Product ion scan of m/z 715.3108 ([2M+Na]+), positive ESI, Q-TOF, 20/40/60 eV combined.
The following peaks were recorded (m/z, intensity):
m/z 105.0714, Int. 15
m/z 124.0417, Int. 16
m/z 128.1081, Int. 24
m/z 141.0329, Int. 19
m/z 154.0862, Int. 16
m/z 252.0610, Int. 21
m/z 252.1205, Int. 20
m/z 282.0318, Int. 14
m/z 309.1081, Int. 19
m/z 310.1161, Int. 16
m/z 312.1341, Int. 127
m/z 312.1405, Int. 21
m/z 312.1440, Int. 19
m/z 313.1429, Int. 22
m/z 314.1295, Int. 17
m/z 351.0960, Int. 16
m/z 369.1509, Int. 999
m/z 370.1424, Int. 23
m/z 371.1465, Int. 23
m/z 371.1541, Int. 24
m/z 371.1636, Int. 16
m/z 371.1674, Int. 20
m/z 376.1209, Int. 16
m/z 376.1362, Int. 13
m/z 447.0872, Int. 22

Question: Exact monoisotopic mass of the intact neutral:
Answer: 346.1605
Question: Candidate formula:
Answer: C18H20F2N4O
Question: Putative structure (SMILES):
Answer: CCc1ncc2c(n1)CN(CC(=O)NCc1cc(F)cc(F)c1)CC2
